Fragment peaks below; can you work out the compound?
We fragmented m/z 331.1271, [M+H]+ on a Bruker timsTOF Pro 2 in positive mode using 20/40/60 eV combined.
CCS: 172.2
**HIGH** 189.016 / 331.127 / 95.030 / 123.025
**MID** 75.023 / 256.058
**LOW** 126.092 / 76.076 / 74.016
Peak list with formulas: 189.016 C8H4F3O2+, 123.025 C7H4FO+, 75.023 C6H3+. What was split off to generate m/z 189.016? C7H14N2O. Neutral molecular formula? C15H17F3N2O3. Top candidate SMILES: CN1CCOC2CN(C(=O)c3ccccc3OC(F)(F)F)CC21. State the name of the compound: (4aS,7aR)-4-methyl-6-[2-(trifluoromethoxy)benzoyl]-octahydropyrrolo[3,4-b][1,4]oxazine.
